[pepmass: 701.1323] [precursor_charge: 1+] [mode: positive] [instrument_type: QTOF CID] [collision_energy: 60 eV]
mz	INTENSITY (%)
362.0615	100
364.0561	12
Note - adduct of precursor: [2M+Na]+. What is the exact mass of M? 339.0711. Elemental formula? C14H17N3O3S2.
